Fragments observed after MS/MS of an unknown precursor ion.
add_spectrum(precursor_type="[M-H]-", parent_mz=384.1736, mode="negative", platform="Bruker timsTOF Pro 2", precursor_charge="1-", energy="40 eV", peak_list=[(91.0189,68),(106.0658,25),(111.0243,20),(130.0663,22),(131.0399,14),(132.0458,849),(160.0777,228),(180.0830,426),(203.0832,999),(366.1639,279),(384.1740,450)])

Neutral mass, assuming [M-H]-: 384.1736 + 1.0073 = 385.1809 Da.
Within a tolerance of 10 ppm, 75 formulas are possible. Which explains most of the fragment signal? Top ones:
C23H28ClNO2 +0.1 ppm, 100%
C21H24FN3O3 +1.8 ppm, 100%
C24H23N3O2 +4.8 ppm, 100%
Explained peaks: C21H24FN3O3 ties C24H23N3O2. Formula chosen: C21H24FN3O3 (+1.8 ppm, RDBE 11).
The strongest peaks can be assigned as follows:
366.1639 C21H21FN3O2-, loss of water (H2O)
203.0832 C11H11N2O2-, loss of C10H12FNO
180.0830 C10H11FNO-, loss of C11H12N2O2
132.0458 C8H6NO-, loss of C13H17FN2O2
Name: N-[5-(ethylcarbamoyl)-2-methylphenyl]-3-fluoro-5-(morpholin-4-yl)benzamide; Formula: C21H24FN3O3; SMILES: CCNC(=O)c1ccc(C)c(NC(=O)c2cc(F)cc(N3CCOCC3)c2)c1
